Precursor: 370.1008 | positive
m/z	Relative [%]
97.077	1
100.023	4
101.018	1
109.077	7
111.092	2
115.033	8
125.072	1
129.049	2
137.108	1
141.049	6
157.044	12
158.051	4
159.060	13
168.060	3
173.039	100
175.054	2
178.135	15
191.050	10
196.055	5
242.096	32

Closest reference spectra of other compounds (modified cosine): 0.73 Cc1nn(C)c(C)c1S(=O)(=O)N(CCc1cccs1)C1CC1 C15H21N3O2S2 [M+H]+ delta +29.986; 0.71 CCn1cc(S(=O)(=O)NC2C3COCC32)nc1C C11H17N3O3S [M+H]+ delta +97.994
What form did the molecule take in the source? [M+H]+
Formula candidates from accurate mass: C10H16FN5O9 (+0.9 ppm), C14H19N5O3S2 (+1.6 ppm), C14H14ClF2N7O (+5.1 ppm), C16H17F2N3O3S (-6.4 ppm), C11H20F4NO6P (-7.9 ppm); 128 CHNOPSFCl formulas within 10 ppm
Formula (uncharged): C14H19N5O3S2
PRECURSOR_FORMULA: C14H20N5O3S2+
For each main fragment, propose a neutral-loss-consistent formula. 242.096 C10H16N3O2S+, 196.055 C8H10N3OS+, 168.060 C7H10N3S+, 157.044 C6H9N2OS+, 141.049 C6H9N2S+, 115.033 C4H7N2S+, 109.077 C6H9N2+
Elucidated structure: CCn1cc(S(=O)(=O)N2CCCC2C(=O)Nc2nccs2)nc1C
Compound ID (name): 1-[(1-ethyl-2-methyl-1H-imidazol-4-yl)sulfonyl]-N-(1,3-thiazol-2-yl)pyrrolidine-2-carboxamide
MS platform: Bruker timsTOF Pro 2
Which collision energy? 40 eV
Collision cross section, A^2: 182.8
